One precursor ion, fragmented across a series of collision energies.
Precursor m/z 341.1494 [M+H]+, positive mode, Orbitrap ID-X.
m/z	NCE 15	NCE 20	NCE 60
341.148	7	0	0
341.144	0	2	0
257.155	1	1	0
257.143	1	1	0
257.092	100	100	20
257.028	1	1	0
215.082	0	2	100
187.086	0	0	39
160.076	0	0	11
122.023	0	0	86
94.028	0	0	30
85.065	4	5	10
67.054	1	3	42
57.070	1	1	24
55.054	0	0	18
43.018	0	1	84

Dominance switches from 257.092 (C14H13N2O3+) to 215.082 (C12H11N2O2+) across the collision energy range.
MS2 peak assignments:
257.092 C14H13N2O3+, 215.082 C12H11N2O2+, 187.086 C11H11N2O+, 160.076 C10H10NO+, 122.023 C6H4NO2+, 94.028 C5H4NO+, 67.054 C5H7+, 57.070 C4H9+
Which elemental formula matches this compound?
C19H20N2O4
Canonical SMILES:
CC(=O)c1ccc(NC(=O)c2ccnc(OC3CCOCC3)c2)cc1
